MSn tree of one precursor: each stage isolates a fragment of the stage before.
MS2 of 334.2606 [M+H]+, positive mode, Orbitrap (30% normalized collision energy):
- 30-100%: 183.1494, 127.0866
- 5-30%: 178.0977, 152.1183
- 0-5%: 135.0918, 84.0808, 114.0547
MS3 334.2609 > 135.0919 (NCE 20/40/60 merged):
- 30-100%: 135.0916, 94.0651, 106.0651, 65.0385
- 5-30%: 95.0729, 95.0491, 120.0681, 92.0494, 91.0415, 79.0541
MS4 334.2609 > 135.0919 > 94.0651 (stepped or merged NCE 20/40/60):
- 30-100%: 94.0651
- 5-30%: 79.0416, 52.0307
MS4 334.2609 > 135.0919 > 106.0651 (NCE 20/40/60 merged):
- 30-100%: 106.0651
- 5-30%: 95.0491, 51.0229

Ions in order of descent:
C18H32N5O+ -(C10H21N3O)-> C8H11N2+ -(C2H3N)-> C6H8N+
C18H32N5O+ -(C10H21N3O)-> C8H11N2+ -(CH3N)-> C7H8N+
Q: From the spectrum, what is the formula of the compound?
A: C18H31N5O
Q: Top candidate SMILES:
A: CN(C)c1cccc(CNC(=O)NC2CCN(C(C)(C)C)CC2)n1
